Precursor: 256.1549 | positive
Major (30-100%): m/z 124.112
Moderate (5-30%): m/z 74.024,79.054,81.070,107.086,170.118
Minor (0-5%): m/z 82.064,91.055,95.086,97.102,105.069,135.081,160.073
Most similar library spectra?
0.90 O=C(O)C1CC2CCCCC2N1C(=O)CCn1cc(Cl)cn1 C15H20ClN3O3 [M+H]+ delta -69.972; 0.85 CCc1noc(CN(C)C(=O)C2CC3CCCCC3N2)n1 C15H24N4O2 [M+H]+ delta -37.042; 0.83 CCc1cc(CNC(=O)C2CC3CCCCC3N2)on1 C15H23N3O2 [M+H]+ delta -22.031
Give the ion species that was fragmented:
[M+H]+
Possible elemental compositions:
C13H21NO4 (+2.2 ppm), C14H17N5 (-3.0 ppm), C14H22FNS (+7.5 ppm); 8 CHNOPSFCl formulas within 10 ppm
What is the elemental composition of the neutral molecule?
C13H21NO4
Interpreted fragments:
170.118 C9H16NO2+, 124.112 C8H14N+, 107.086 C8H11+, 81.070 C6H9+, 74.024 C2H4NO2+
Detected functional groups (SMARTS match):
carboxylic acid, amide, methoxy, pyrrolidine
Inferred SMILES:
COC(C)C(=O)N1C(C(=O)O)CC2CCCCC21
MS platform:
Bruker timsTOF Pro 2
CE:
40 eV
Collision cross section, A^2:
154.3
